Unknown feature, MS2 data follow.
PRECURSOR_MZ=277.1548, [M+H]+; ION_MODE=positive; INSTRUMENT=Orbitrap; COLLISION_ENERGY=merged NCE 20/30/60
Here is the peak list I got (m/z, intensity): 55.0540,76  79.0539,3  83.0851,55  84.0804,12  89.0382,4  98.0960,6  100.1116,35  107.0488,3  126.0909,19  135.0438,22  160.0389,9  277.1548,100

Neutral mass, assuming [M+H]+: 277.1548 - 1.0073 = 276.1475 Da.
For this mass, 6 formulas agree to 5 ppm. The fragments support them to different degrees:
C15H20N2O3 +0.5 ppm, 100%
C8H20N8OS -2.0 ppm, 98%
C10H21ClN6O +3.6 ppm, 97%
C12H21FN2O4 -3.7 ppm, 84%
C9H21N6O2P +4.2 ppm, 86%
Result: C15H20N2O3 (+0.5 ppm, RDBE 7). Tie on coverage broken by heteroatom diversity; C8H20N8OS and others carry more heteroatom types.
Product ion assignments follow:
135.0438 C8H7O2+, loss of C7H14N2O
126.0909 C7H12NO+, loss of C8H9NO2
100.1116 C6H14N+, loss of C9H7NO3
83.0851 C6H11+, loss of C9H10N2O3
55.0540 C4H7+, loss of C11H14N2O3
Compound: c1c(CNC(=O)N2CCCC2(C)C)cccc1C(=O)O; Formula: C15H20N2O3
